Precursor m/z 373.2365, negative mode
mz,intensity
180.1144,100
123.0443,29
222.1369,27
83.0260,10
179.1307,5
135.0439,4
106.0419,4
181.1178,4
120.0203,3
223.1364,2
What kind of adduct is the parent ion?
[M-H]-
Candidate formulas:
C19H30N6O2 (+2.0 ppm), C18H35ClN4O2 (-2.9 ppm), C16H34ClF3N4 (+3.7 ppm), C14H30F4N6O (+5.5 ppm), C16H34N6O2S (-7.0 ppm); 31 CHNOPSFCl formulas within 10 ppm
Candidate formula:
C19H30N6O2
Give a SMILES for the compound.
C1(N(C)Cc2cc(=O)[nH]c(N)n2)CCN(C(=O)NCC2(C3CC3)CCC2)C1
Instrument:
Bruker timsTOF Pro 2
CE:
60 eV
CCS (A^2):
190.9
